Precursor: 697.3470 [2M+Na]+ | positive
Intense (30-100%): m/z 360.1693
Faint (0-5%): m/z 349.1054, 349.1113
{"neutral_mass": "337.1790", "formula": "C20H23N3O2", "fragments": "360.1693 C20H23N3NaO2+", "instrument": "Bruker timsTOF Pro 2", "collision_energy": "20 eV", "ccs": "255.8"}
